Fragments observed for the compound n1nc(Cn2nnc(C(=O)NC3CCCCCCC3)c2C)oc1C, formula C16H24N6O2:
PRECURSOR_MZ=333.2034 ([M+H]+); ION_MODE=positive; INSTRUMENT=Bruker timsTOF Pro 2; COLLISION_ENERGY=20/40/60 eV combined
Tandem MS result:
strong (>30%): 109.041 [C5H5N2O+] 223.094 [C8H11N6O2+] 154.062
medium (5-30%): 150.067 [C7H8N3O+] 178.062 97.041 [C4H5N2O+] 195.088 137.035 85.041 [C3H5N2O+] 126.067 [C5H8N3O+] 81.046 [C4H5N2+]
weak (<5%): 264.171 206.068 [C8H8N5O2+] 138.067 305.198 111.118 [C8H15+] 111.056 333.204 [C16H25N6O2+] 125.035 108.057 [C5H6N3+]
CCS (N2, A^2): 263.2
